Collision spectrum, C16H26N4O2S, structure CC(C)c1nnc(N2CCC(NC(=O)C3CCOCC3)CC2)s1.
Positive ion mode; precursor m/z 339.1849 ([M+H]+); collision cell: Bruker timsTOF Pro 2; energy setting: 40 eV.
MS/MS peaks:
67.0547|0.08 C5H7+ / 85.0650|0.17 C5H9O+ / 112.0764|0.03 C6H10NO+ / 127.0329|0.13 C5H7N2S+ / 156.0596|0.89 C6H10N3S+ / 182.0747|0.13 C8H12N3S+ / 196.1335|0.05 C11H18NO2+ / 210.1067|0.81 C10H16N3S+ / 212.1045|0.06 / 227.1332|1.00 C10H19N4S+ / 229.1286|0.06 / 339.1856|0.15 C16H27N4O2S+
